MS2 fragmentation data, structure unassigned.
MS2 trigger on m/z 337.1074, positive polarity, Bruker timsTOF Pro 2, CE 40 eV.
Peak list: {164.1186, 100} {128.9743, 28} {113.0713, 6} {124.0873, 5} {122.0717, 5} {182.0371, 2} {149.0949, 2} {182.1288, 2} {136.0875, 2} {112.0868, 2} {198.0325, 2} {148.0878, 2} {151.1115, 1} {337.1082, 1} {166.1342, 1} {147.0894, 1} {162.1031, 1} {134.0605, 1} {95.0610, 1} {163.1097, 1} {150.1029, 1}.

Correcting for [M+H]+, the parent compound comes out at 337.1074 - 1.0073 = 336.1001 Da.
formula_candidates=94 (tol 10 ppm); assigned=C15H17ClN4O3; error=+3.6 ppm; rdbe=9
Proposed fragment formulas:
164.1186 C9H14N3+, loss of C6H4ClNO3
128.9743 C5H2ClO2+, loss of C10H16N4O
124.0873 C6H10N3+, loss of C9H8ClNO3
122.0717 C6H8N3+, loss of C9H10ClNO3
113.0713 C5H9N2O+, loss of C10H9ClN2O2
Substructure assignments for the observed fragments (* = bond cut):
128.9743 *C(=O)c1ccc(Cl)o1
124.0873 *CN(*)c1cc(C)nn1C
122.0717 *CN(*)c1cc(C)nn1C
113.0713 *NC1CCCN(*)C1=O
Annotation: Cc1cc(N2CCCC(NC(=O)c3ccc(Cl)o3)C2=O)n(C)n1, C15H17ClN4O3
